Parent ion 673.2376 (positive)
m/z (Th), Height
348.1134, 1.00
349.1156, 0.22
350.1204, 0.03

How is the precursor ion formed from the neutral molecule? [2M+Na]+
Which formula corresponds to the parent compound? C15H17F2N3O3
Unsaturation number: 8
Instrument: Bruker timsTOF Pro 2
Collision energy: 20 eV
CCS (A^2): 236.1
